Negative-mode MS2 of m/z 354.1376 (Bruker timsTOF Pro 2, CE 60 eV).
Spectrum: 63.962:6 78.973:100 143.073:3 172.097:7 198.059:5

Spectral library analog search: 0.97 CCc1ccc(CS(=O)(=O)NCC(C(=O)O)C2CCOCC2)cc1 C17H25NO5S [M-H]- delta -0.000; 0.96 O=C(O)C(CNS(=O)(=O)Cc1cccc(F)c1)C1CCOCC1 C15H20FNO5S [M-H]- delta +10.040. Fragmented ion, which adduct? [M-H]-. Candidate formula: C17H25NO5S. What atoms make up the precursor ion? C17H24NO5S-. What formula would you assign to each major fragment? 198.059 C9H12NO2S-; 172.097 C8H14NO3-; 78.973 HNO2S-; 63.962 O2S-. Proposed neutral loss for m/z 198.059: C8H12O3. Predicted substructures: carboxylic acid; sulfonamide; benzene ring. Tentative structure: O=C(O)C(CNS(=O)(=O)Cc1ccc(C)c(C)c1)C1CCOCC1.
